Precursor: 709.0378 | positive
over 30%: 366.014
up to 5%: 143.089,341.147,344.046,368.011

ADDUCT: [2M+Na]+
NEUTRAL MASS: 343.0249
FORMULA: C16H10FN3OS2
INSTRUMENT: Bruker timsTOF Pro 2
COLLISION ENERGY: 20/40/60 eV combined
CCS: 249.1
